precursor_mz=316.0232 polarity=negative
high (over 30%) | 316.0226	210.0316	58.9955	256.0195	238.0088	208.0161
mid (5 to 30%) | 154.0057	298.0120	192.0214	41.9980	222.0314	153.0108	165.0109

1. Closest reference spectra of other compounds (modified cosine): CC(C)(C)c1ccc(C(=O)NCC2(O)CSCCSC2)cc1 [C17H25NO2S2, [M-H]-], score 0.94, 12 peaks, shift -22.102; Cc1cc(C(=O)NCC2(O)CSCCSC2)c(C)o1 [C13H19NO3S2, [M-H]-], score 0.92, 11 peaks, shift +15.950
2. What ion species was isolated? [M-H]-
3. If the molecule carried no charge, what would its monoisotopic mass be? 317.0311
4. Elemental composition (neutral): C13H16ClNO2S2
5. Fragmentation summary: 256.0195 C11H11ClNO2S-; 210.0316 C10H9ClNO2-; 58.9955 C2H3S-
6. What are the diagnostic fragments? 41.9980 = cyanate
7. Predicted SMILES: O=C(NCC1(O)CSCCSC1)c1cccc(Cl)c1
8. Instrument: Orbitrap ID-X
9. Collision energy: stepped or merged NCE 20/30/60
